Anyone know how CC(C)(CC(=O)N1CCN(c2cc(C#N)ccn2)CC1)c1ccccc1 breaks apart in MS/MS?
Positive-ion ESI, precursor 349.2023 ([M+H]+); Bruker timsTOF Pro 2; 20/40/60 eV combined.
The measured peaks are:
| m/z | rel. int. | ion |
|---|---|---|
| 91.0546 | 59 |  |
| 103.0293 | 3 | C6H3N2+ |
| 119.0860 | 100 | C9H11+ |
| 146.0717 | 46 | C8H8N3+ |
| 172.0874 | 3 | C10H10N3+ |
| 189.1139 | 66 | C10H13N4+ |
| 349.2023 | 20 | C21H25N4O+ |
